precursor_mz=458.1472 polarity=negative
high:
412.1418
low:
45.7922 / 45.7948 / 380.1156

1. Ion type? [M+HCOO]-
2. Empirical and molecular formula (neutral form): C23H19N5O3
3. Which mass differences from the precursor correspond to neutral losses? CH2O2 (formic acid from the adduct) to 412.1418
4. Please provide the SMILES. COC(=O)Nc1ccc(NC(=O)c2cn(-c3ccccc3)nc2-c2cccnc2)cc1
5. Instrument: Orbitrap ID-X
6. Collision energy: NCE 15
